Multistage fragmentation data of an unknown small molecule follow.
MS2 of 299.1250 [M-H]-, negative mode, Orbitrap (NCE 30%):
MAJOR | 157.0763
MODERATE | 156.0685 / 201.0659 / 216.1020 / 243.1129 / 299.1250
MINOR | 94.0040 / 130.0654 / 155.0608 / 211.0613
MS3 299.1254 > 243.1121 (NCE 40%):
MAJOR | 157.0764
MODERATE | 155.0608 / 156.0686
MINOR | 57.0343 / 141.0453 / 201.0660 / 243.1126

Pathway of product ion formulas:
C14H15N6O2- -(C2H2NO)-> C12H13N5O-
Formula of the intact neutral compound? C14H16N6O2
Predicted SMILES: CC1=C(C(=O)OC(C)C)C(c2cccnc2)n2nnnc2N1
